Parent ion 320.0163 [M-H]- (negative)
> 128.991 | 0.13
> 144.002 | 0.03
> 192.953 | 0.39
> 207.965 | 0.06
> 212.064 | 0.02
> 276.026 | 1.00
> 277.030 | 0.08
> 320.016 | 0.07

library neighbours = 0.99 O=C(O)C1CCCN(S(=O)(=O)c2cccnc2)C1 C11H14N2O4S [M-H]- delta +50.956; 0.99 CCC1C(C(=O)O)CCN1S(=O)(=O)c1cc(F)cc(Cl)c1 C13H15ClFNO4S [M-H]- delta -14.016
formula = C12H13ClFNO4S
fragments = 276.026 C11H12ClFNO2S-; 207.965 C6H4ClFNO2S-; 192.953 C6H3ClFO2S-; 128.991 C6H3ClF-
smiles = c1c(Cl)cc(F)cc1S(=O)(=O)N1CC(C)C(C(=O)O)C1
instrument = Bruker timsTOF Pro 2
collision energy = 20/40/60 eV combined
ccs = 174.1
